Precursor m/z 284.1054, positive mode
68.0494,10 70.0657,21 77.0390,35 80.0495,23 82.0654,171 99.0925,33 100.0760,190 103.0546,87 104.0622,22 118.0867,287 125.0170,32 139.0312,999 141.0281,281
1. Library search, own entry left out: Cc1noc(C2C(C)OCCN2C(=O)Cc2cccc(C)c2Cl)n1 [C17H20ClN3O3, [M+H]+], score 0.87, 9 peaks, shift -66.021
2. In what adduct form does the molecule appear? [M+H]+
3. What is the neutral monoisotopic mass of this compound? 283.0975
4. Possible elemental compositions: C14H18ClNO3 (+2.1 ppm), C9H19Cl2N5O (+5.1 ppm), C8H19ClN5O2P (+5.8 ppm); 30 CHNOPSFCl formulas within 10 ppm
5. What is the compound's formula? C14H18ClNO3
6. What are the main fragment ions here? 139.0312 C8H8Cl+, 125.0170 C7H6Cl+, 118.0867 C5H12NO2+, 103.0546 C8H7+, 100.0760 C5H10NO+, 82.0654 C5H8N+, 77.0390 C6H5+
7. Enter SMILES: Cc1cccc(CC(=O)N2CC(O)CC2CO)c1Cl
8. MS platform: Bruker timsTOF Pro 2
9. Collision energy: 40 eV
10. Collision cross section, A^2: 161.5
